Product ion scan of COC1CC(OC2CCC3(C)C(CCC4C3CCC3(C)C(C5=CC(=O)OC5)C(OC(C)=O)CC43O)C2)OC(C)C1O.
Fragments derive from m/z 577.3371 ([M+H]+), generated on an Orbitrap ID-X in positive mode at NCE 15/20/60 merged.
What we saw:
59.0489 25 C3H7O+
67.0539 21 C5H7+
69.0332 74 C4H5O+
95.0489 27 C6H7O+
113.0595 100 C6H9O2+
145.0859 71 C7H13O3+
355.2272 10 C23H31O3+
373.2379 30 C23H33O4+
